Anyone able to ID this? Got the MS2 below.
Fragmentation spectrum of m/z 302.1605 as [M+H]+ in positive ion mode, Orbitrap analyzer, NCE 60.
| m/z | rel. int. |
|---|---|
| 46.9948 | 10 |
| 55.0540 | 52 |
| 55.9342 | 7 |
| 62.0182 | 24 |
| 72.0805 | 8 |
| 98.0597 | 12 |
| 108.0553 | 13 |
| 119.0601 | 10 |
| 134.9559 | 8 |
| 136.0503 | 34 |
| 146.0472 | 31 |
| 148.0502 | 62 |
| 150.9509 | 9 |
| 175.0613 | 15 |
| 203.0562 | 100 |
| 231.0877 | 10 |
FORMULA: C15H19N5O2
SMILES: CCOc1ccc(-n2ncc(C(=O)N3CCCC3)c2C)nn1
